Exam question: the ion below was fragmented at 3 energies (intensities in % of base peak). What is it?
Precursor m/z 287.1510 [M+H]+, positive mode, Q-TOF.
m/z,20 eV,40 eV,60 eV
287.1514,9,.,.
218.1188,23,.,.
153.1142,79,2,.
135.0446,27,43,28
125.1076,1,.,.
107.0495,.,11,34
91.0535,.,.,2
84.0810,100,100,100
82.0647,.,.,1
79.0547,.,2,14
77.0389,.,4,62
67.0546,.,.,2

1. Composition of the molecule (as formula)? C15H18N4O2
2. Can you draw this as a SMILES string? c1(C)ccc(O)c(C(=O)N2CCCC(n3ccnn3)C2)c1
